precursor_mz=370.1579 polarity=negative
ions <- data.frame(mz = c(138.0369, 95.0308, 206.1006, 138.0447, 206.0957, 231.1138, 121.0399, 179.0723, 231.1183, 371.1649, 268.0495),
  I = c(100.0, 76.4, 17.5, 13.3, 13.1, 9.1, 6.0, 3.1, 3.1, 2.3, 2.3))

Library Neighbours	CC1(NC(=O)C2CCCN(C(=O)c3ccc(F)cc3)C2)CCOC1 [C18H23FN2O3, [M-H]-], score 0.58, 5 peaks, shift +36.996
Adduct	[M-H]-
Candidate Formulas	C20H22FN3O3 (+1.8 ppm), C20H22F5N (-5.6 ppm), C12H23F2N5O6 (+9.5 ppm); 71 CHNOPSFCl formulas within 10 ppm
Formula	C20H22FN3O3
Fragments	206.1006 C12H13FNO-; 138.0369 C7H5FNO-; 95.0308 C6H4F-
Groups	amide, methoxy, benzene ring, pyridine, piperidine, aryl fluoride
Smiles	COc1ccc(CNC(=O)C2CCN(C(=O)c3ccc(F)cc3)CC2)cn1
Name	1-(4-fluorobenzoyl)-N-[(6-methoxypyridin-3-yl)methyl]piperidine-4-carboxamide
Instrument	Bruker timsTOF Pro 2
Collision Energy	40 eV
Ccs	197.1
